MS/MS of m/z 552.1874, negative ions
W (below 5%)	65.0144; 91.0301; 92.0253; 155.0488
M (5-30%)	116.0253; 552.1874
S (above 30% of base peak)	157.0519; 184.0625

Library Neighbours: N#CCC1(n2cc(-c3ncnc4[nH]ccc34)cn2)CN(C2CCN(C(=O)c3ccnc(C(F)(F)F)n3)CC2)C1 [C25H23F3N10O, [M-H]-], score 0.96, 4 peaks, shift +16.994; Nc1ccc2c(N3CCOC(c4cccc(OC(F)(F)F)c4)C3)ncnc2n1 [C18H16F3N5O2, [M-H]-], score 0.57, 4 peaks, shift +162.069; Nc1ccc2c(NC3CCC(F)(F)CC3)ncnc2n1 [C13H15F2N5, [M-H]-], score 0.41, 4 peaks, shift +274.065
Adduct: [M-H]-
Neutral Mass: 553.1962
Formula: C26H23F4N9O
Class: Organoheterocyclic compounds > Pyridines and derivatives > Pyridinecarboxylic acids and derivatives
Groups: amide; tertiary amine; nitrile; pyridine; piperidine; pyrazole; pyrimidine
Smiles: N#CCC1(n2cc(-c3ncnc4[nH]ccc34)cn2)CN(C2CCN(C(=O)c3ccnc(C(F)(F)F)c3F)CC2)C1
Name: Itacitinib
Instrument: Orbitrap ID-X, MSn scans merged into one pseudo-MS2
Collision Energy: merged NCE 20/40/45/60
